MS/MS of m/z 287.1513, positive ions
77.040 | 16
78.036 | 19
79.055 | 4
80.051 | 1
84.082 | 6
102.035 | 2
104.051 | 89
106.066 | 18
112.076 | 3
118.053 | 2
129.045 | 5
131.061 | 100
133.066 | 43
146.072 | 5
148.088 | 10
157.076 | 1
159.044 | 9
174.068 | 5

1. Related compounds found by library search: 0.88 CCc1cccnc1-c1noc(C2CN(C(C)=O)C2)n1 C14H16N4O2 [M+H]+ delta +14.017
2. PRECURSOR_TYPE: [M+H]+
3. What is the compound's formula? C15H18N4O2
4. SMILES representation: CCc1cccnc1-c1noc(C2(C(=O)NC)CCC2)n1
5. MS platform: Bruker timsTOF Pro 2
6. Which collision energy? 60 eV
7. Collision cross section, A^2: 172.9
